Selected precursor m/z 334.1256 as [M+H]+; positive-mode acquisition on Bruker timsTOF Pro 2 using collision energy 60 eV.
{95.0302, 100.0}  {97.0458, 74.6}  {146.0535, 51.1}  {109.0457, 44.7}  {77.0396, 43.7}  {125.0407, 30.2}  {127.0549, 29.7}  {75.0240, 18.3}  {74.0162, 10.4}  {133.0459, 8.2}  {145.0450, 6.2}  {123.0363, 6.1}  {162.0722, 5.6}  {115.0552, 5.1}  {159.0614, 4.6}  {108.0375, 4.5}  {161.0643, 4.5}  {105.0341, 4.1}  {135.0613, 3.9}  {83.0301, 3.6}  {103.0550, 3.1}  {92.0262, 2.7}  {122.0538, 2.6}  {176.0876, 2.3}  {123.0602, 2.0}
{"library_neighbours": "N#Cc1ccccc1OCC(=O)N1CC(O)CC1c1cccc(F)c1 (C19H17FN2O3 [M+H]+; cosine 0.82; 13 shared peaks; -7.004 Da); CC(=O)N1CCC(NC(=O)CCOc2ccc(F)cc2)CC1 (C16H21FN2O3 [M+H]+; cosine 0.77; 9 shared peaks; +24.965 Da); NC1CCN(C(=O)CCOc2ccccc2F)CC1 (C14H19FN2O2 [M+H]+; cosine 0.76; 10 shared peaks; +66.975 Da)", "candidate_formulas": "C9H20FN3O9 (-0.1 ppm), C18H17F2NO3 (+2.0 ppm), C13H17F6NO2 (+5.9 ppm), C11H20FN7S2 (-6.7 ppm); 61 CHNOPSFCl formulas within 10 ppm", "formula": "C18H17F2NO3", "smiles": "O=C(COc1ccccc1F)N1CC(O)CC1c1ccc(F)cc1"}
